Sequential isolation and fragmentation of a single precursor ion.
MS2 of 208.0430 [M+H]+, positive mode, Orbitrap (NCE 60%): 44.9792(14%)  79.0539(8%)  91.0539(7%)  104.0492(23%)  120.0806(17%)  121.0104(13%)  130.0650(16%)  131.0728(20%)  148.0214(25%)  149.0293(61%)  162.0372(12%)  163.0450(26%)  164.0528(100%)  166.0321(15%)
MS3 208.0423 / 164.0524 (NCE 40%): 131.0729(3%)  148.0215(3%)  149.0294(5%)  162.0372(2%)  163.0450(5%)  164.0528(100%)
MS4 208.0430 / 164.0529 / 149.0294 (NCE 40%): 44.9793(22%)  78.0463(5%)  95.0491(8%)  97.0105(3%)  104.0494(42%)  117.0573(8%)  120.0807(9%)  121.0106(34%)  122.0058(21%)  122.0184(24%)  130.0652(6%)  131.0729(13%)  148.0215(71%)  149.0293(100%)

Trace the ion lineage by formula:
C10H10NO2S+, minus CO2 gives C9H10NS+, minus CH3 gives C8H7NS+
Formula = C10H9NO2S
Smiles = Cc1cc(C)c2cc(C(=O)O)sc2n1
